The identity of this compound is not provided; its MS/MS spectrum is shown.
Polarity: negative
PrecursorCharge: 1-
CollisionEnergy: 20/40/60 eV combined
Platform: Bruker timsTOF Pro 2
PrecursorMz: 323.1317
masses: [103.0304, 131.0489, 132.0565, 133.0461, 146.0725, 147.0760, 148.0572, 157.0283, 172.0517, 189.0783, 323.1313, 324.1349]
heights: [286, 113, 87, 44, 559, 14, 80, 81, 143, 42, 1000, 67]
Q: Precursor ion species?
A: [M-H]-
Q: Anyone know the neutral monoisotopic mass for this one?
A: 324.1386
Q: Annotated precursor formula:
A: C18H16FN4O-
Q: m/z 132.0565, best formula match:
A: C7H6N3-
Q: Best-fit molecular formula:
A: C18H17FN4O
Q: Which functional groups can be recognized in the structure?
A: amide; aniline nitrogen; nitrile; benzene ring; pyridine; aryl fluoride
Q: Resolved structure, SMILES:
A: c1cc(C#N)cnc1N(C)CC(=O)NC1CCc2cc(F)ccc21
